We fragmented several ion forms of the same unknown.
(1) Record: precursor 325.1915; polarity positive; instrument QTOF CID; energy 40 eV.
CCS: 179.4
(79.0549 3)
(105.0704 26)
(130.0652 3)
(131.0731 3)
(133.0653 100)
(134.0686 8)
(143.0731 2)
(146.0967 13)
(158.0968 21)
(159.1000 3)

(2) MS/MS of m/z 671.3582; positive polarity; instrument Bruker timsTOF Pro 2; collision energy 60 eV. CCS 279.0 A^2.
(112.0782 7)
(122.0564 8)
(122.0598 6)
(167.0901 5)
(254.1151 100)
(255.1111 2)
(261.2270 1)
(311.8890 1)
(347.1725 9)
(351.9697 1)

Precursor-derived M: 324.1842 from 325.1915 as [M+H]+, 324.1845 from 671.3582 as [2M+Na]+.
{"formula": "C20H24N2O2", "fragments": "from the [M+H]+ precursor, 158.0968 C11H12N+, 146.0967 C10H12N+, 133.0653 C9H9O+, 130.0652 C9H8N+, 105.0704 C8H9+", "name": "1-(3,4-dimethylbenzoyl)-4-[(pyridin-2-yl)methyl]piperidin-4-ol", "smiles": "c1cccc(CC2(O)CCN(C(=O)c3ccc(C)c(C)c3)CC2)n1"}
